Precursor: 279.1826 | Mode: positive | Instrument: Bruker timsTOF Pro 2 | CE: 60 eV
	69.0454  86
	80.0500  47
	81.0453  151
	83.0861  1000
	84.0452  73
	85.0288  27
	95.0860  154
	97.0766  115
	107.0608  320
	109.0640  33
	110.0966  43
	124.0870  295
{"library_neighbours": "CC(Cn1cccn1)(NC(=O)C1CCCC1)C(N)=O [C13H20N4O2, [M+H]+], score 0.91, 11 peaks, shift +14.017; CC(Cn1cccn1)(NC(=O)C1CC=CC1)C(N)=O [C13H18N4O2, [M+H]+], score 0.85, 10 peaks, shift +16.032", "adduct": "[M+H]+", "neutral_mass": "278.1743", "candidate_formulas": "C12H27N2O3P (-2.2 ppm), C14H22N4O2 (+3.8 ppm), C9H23ClN8 (+6.8 ppm), C13H26O6 (+8.6 ppm), C9H20F2N8 (-9.3 ppm); 9 CHNOPSFCl formulas within 10 ppm", "formula": "C14H22N4O2", "rdbe": "6", "smiles": "CC(Cn1cccn1)(NC(=O)C1CCCCC1)C(N)=O", "name": "2-(cyclohexylformamido)-2-methyl-3-(1H-pyrazol-1-yl)propanamide"}
